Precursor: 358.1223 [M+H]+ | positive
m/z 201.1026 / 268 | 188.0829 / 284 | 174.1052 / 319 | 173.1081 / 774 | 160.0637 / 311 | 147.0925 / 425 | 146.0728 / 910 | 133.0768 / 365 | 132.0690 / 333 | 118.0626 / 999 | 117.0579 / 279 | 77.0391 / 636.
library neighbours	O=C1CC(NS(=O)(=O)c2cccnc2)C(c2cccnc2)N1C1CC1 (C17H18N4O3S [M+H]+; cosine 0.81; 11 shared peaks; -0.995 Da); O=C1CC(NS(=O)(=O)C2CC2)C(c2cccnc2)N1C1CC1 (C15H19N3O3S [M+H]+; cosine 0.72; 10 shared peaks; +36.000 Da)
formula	C18H19N3O3S
precursor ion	C18H20N3O3S+
diagnostic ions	77.0391 = phenyl
smiles	O=C1CC(NS(=O)(=O)c2ccccc2)C(c2cccnc2)N1C1CC1
instrument	Bruker timsTOF Pro 2
collision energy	40 eV
ccs	185.9
